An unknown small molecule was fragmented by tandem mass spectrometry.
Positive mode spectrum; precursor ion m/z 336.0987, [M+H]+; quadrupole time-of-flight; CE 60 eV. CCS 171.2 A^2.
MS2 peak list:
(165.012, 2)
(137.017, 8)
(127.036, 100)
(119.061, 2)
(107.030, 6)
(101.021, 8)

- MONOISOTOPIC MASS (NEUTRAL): 335.0904
- Which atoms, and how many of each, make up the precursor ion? C16H16F2N3OS+
- Fragmentation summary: 127.036 C7H5F2+
- Label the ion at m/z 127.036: C7H5F2+
- The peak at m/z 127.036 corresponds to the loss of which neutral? C9H11N3OS
- Deduce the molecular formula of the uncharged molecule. C16H15F2N3OS
- Total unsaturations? 10
- What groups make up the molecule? lactam, thioether, benzene ring, pyrimidine, aryl fluoride
- What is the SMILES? c1cnc(SC2CCCN(Cc3ccc(F)cc3F)C2=O)nc1
